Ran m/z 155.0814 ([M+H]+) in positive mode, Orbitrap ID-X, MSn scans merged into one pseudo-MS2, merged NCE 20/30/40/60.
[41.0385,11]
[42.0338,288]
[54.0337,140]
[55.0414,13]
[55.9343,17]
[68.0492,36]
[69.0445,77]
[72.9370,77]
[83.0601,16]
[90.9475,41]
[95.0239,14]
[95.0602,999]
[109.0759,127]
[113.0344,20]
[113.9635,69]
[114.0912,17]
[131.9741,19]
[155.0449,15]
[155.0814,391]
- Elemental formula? C7H10N2O2
- Give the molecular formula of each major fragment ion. 109.0759 C6H9N2+; 95.0602 C5H7N2+; 69.0445 C3H5N2+
- Groups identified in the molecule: carboxylic acid; pyrazole
- Structure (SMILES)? Cn1cc(CCC(=O)O)cn1
